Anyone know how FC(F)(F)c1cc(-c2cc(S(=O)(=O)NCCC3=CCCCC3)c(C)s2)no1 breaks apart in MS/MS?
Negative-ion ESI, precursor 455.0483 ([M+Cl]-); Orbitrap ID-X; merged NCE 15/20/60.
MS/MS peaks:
{136.001, 100}, {419.072, 44} (C17H18F3N2O3S2-), {65.998, 18} (C3NO-), {122.097, 3}, {64.970, 3} (HO2S-), {455.049, 3}
